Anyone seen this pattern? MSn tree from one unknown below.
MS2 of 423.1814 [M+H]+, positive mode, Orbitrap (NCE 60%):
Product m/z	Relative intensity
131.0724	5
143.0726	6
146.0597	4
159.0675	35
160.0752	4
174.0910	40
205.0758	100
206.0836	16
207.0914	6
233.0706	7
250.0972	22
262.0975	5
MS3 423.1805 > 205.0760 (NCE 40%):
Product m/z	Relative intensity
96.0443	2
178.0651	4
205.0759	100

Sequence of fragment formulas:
C26H23N4O2+ -(C12H14N2O2)-> C14H9N2+
Anyone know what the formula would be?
C26H22N4O2
Inferred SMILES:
COc1ccc2[nH]cc(CCNC(=O)c3cc(-c4ccccn4)nc4ccccc34)c2c1
Compound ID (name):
N-[2-(5-METHOXY-1H-INDOL-3-YL)ETHYL]-2-(PYRIDIN-2-YL)QUINOLINE-4-CARBOXAMIDE
